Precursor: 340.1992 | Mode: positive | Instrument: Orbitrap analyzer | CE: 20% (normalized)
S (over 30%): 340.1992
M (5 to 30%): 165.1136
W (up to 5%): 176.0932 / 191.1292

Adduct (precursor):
[M+H]+
Candidate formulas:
C16H21N9 (-0.2 ppm), C13H22FN9O (-3.6 ppm), C15H25F4N3O (-4.3 ppm); 12 CHNOPSFCl formulas within 5 ppm
What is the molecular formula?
C16H21N9
Compound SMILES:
CCNc1ccnc(N2CCN(c3nccn4c(C)nnc34)CC2)n1
